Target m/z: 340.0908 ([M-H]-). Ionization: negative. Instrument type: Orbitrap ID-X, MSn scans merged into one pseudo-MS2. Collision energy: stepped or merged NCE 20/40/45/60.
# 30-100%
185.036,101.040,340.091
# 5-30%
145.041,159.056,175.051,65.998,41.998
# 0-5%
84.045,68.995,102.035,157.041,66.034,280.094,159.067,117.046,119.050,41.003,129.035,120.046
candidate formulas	C13H19N5O2S2 (+0.2 ppm), C12H21ClFN3O3S (+1.3 ppm), C15H14F3N3O3 (-1.9 ppm), C10H17F6N3OS (-4.6 ppm); 42 CHNOPSFCl formulas within 5 ppm
formula	C15H14F3N3O3
smiles	O=C(Cc1n[nH]c(=O)c2ccccc12)N1CCOC(C(F)(F)F)C1
